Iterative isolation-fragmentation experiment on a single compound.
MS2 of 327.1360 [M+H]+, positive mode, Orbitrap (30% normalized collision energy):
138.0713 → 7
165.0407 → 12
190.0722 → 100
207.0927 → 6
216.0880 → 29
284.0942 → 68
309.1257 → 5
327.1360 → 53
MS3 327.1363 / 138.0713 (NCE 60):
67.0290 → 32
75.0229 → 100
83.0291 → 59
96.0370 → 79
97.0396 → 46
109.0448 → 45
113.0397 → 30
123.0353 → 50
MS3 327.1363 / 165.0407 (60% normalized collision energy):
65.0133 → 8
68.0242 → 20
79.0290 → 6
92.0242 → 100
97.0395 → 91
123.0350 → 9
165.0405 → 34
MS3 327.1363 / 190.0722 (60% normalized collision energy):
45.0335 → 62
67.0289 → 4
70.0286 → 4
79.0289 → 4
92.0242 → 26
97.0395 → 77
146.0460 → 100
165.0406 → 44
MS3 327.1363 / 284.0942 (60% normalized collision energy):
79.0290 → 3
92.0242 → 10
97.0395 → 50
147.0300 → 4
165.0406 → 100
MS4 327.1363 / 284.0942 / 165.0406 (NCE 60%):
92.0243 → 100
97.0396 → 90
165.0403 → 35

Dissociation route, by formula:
C16H16FN6O+, minus C8H7N5O gives C8H9FN+
C16H16FN6O+, minus C8H8FN gives C8H8N5O+
C16H16FN6O+, minus C2H5N gives C14H11FN5O+
MolecularFormula: C16H15FN6O
Inferred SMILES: O=C(c1nc2ncccn2n1)N1CCN(c2ccc(F)cc2)CC1
